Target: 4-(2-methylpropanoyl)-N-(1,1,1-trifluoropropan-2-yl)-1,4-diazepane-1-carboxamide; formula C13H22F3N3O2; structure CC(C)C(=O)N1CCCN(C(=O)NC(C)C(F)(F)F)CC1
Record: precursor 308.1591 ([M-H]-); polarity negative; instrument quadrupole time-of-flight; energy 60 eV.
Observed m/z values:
productMz <- c(68.051, 68.997, 70.068, 85.068, 86.061, 92.031, 100.077, 112.076)
RelativeIntensity <- c(6, 8, 3, 3, 100, 3, 4, 3)
Collision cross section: 168.2
